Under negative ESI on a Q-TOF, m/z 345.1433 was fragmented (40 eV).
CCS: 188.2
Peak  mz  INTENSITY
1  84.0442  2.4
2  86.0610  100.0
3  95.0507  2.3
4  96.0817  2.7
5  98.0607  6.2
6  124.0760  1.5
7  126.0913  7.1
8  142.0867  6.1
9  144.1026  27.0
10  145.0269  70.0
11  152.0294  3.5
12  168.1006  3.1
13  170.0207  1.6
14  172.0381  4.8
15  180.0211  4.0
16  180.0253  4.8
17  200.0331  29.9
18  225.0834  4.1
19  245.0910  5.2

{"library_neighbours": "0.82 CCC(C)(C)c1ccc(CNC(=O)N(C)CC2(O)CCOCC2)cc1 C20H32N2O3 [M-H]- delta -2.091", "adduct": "[M-H]-", "formula": "C16H21F3N2O3", "fragments": "200.0331 C9H5F3NO-, 145.0269 C7H4F3-, 86.0610 C4H8NO-", "smiles": "CN(CC1(O)CCOCC1)C(=O)NCc1ccc(C(F)(F)F)cc1"}
